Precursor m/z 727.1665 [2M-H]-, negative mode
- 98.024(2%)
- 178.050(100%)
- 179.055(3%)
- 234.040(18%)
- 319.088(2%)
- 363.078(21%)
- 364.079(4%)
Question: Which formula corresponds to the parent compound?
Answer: C17H14F2N2O5
Question: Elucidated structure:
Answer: O=C(O)c1ccc(CNC(=O)C2CC(=O)N(c3ccc(F)cc3F)C2)o1
Question: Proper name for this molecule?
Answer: 5-({[1-(2,4-difluorophenyl)-5-oxopyrrolidin-3-yl]formamido}methyl)furan-2-carboxylic acid
Question: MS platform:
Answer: Bruker timsTOF Pro 2
Question: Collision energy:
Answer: 40 eV
Question: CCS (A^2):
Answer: 261.9
